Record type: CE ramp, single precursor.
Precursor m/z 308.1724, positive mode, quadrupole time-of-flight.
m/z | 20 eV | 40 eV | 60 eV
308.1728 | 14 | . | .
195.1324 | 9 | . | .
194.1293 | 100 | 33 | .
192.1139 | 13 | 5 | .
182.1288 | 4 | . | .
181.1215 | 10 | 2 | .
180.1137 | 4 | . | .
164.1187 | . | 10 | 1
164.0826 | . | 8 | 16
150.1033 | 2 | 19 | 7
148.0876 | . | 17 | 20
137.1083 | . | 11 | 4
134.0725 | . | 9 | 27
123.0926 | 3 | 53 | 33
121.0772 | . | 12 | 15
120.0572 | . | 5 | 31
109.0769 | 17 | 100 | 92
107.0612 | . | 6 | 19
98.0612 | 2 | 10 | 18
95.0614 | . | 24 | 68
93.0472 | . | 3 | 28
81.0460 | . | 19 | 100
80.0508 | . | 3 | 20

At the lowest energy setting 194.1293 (C10H16N3O+) is the base peak; at the highest, 81.0460 (C4H5N2+) is.
ADDUCT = [M+H]+
FRAGMENTS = 194.1293 C10H16N3O+, 192.1139 C10H14N3O+, 164.1187 C9H14N3+, 164.0826 C8H10N3O+, 150.1033 C8H12N3+, 148.0876 C8H10N3+, 137.1083 C8H13N2+, 134.0725 C7H8N3+
FORMULA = C14H21N5O3
SMILES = C1(c2cnn(CC)c2)CN(Cc2nc(COC)no2)CCO1
